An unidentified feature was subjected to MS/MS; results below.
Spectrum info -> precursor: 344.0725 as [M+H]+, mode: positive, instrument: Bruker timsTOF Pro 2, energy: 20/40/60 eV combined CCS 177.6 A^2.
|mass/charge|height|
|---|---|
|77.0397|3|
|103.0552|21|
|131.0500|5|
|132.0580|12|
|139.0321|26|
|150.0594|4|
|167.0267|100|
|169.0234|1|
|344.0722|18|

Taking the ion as [M+H]+, the neutral mass is 344.0725 - 1.0073 = 343.0652 Da.
A 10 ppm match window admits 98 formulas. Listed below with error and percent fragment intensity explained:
C8H9F4N7O4 0.0 ppm, 100%
C15H18ClNO4S +2.1 ppm, 99%
C13H17N3O4S2 -2.4 ppm, 100%
C11H8F3N7O3 +3.4 ppm, 100%
In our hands C15H18ClNO4S and C8H9F4N7O4 covered the product ions equally; we went with C15H18ClNO4S (+2.1 ppm, RDBE 7).
Going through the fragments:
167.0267 C9H8ClO+, loss of C6H11NO3S
150.0594 C5H12NO2S+, loss of C10H7ClO2
139.0321 C8H8Cl+, loss of C7H11NO4S
131.0500 C9H7O+, loss of C6H12ClNO3S
103.0552 C8H7+, loss of C7H12ClNO4S
Compound: c12ccc(Cl)cc1C(C(=O)NC1CCS(=O)(=O)CC1)CCO2; Formula: C15H18ClNO4S
